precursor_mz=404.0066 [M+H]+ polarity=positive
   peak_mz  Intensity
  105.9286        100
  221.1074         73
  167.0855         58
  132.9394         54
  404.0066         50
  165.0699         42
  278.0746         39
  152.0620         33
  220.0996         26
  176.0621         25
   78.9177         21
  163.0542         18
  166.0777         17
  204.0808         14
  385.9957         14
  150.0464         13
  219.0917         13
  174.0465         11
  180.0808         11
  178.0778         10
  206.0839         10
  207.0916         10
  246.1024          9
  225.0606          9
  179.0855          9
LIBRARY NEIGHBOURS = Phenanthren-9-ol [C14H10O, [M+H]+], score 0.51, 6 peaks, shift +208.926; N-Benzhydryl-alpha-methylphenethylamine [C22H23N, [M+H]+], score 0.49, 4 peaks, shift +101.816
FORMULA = C17H14BrN3O2S
GROUPS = carboxylic acid; thioether; benzene ring; aryl bromide
SMILES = O=C(O)CSc1nnc(Br)n1-c1ccc(C2CC2)c2ccccc12
NAME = Lesinurad
INSTRUMENT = Orbitrap ID-X, MSn scans merged into one pseudo-MS2
COLLISION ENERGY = merged NCE 20/40/45/60
